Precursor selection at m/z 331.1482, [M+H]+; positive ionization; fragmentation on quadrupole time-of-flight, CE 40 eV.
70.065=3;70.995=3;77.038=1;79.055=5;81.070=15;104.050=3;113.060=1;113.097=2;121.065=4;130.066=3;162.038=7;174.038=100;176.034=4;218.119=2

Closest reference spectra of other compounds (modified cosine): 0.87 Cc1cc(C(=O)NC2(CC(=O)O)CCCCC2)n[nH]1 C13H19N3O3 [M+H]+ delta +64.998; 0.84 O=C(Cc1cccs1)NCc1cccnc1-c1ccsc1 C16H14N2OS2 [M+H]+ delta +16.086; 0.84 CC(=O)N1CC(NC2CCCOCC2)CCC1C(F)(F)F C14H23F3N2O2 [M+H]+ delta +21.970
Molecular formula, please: C18H22N2O2S
Assigned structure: COCCC1(C(=O)NCc2cnc(-c3ccccc3)s2)CCC1
